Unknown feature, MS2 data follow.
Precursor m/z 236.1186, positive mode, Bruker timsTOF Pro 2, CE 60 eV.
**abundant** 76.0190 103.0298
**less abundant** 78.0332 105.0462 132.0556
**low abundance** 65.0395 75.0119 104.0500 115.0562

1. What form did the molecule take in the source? [M+H]+
2. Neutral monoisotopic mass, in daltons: 235.1109
3. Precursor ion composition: C15H14N3+
4. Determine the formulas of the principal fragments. 105.0462 C6H5N2+, 103.0298 C6H3N2+, 76.0190 C5H2N+
5. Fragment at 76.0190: C5H2N+
6. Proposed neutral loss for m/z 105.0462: C9H9N
7. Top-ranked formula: C15H13N3
8. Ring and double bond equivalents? 11
9. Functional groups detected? aniline nitrogen, nitrile, benzene ring, pyridine
10. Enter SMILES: N#Cc1ccc(N2CCC2c2ccccc2)nc1
